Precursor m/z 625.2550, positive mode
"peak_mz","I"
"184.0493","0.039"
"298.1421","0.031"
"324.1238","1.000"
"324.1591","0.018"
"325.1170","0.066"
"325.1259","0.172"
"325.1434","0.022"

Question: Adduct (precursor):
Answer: [2M+Na]+
Question: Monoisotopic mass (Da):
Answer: 301.1339
Question: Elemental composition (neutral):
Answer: C15H16FN5O
Question: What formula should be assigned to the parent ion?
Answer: C30H32F2N10NaO2+
Question: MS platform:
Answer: Bruker timsTOF Pro 2
Question: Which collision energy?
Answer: 40 eV
Question: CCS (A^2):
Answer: 254.6
